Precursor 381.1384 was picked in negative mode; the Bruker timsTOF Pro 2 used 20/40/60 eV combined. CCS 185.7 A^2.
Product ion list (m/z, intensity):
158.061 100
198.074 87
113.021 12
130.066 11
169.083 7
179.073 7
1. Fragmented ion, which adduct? [M+HCOO]-
2. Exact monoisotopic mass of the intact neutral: 336.1398
3. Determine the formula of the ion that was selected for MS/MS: C17H19F2N4O4-
4. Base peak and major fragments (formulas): 198.074 C10H10F2NO-, 169.083 C10H11F2-, 158.061 C10H8NO-, 113.021 C6H3F2-
5. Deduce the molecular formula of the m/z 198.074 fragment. C10H10F2NO-
6. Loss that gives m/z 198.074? C7H9N3O3
7. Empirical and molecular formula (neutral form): C16H18F2N4O2
8. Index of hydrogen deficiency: 9
9. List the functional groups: urea, benzene ring, morpholine, imidazole, aryl fluoride
10. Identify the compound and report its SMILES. Cn1ccnc1CNC(=O)N1CCOC(c2ccc(F)c(F)c2)C1
